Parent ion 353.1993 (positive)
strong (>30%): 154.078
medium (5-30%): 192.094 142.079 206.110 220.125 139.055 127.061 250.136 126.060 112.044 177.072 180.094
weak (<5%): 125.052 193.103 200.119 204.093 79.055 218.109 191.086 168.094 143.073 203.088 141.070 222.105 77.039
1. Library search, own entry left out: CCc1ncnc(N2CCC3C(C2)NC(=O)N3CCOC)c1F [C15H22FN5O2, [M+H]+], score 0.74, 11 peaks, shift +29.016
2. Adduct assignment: [M+H]+
3. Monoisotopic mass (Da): 352.1911
4. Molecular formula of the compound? C17H25FN4O3
5. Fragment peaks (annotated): 250.136 C13H17FN3O+, 220.125 C12H15FN3+, 206.110 C11H13FN3+, 192.094 C10H11FN3+, 154.078 C7H9FN3+, 142.079 C6H9FN3+, 126.060 C6H7FN2+, 112.044 C5H5FN2+
6. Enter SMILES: CCc1ncnc(N2CC3COCCC3(C(=O)NCCCO)C2)c1F
7. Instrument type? Bruker timsTOF Pro 2
8. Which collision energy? 60 eV
9. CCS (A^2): 185.4
